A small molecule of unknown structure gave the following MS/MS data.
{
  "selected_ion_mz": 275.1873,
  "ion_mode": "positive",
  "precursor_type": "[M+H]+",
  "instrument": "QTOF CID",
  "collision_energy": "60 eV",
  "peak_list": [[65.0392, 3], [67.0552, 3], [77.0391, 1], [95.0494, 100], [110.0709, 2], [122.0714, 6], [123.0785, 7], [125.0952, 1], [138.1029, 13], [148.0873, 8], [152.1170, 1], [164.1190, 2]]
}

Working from [M+H]+: M = 275.1873 - 1.0073 = 274.1800 Da.
Entry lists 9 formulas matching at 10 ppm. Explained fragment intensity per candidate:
C12H23FN4O2 -1.8 ppm, 90%
C15H22N4O +2.4 ppm, 100%
C13H27N2O2P -3.6 ppm, 99%
C8H19FN10 +8.0 ppm, 95%
C12H26N4OS -9.9 ppm, 88%
m/z 152.1170: C8H14N3+ (C15H22N4O); unassigned (C13H27N2O2P).
C15H22N4O accounts for the largest share of fragment intensity and is selected (+2.4 ppm, RDBE 7).
Assigned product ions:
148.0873 C8H10N3+, loss of C7H13NO
138.1029 C7H12N3+, loss of C8H11NO
123.0785 C8H11O+, loss of C7H12N4
122.0714 C6H8N3+, loss of C9H15NO
95.0494 C6H7O+, loss of C9H16N4
67.0552 C5H7+, loss of C10H16N4O
65.0392 C5H5+, loss of C10H18N4O
We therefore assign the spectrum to Cc1ccc(CNC2CCc3nc(C(C)C)nn3C2)o1, a compound of formula C15H22N4O.
